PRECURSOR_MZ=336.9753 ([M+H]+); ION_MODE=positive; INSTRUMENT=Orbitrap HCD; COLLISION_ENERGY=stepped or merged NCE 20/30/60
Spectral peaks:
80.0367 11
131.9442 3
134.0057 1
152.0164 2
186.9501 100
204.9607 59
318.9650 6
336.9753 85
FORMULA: C12H9BrN4OS
SMILES: Cn1cc(Br)c(C(=O)Nc2nc3ccccc3s2)n1
NAME: 1h-pyrazole-3-carboxamide,n-2-benzo[d]thiazolyl-4-bromo-1-methyl-
